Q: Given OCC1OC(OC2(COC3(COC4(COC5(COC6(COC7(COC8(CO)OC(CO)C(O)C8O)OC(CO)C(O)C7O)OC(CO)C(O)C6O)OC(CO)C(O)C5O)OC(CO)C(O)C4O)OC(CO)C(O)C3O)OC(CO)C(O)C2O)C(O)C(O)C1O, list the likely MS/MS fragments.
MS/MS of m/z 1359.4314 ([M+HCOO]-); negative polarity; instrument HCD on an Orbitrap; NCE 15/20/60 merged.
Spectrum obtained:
intense, 30-100%: 59.0132 [C2H3O2-], 71.0132 [C3H3O2-], 89.0238 [C3H5O3-], 101.0237 [C4H5O3-], 113.0237 [C5H5O3-]
moderate, 5-30%: 85.0288 [C4H5O2-], 179.0564
